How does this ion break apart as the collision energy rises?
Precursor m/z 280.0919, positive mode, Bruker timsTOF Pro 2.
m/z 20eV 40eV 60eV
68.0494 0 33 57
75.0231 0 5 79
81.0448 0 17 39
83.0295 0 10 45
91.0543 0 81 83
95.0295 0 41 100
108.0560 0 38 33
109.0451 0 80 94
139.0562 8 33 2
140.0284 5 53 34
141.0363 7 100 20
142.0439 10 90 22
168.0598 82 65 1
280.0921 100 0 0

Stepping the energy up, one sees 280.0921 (C13H15FN3OS+) lose its lead to 95.0295 (C6H4F+).
{"adduct": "[M+H]+", "formula": "C13H14FN3OS", "smiles": "Fc1ccccc1OCCSc1nnc(C2CC2)[nH]1", "name": "3-cyclopropyl-5-{[2-(2-fluorophenoxy)ethyl]sulfanyl}-4H-1,2,4-triazole"}
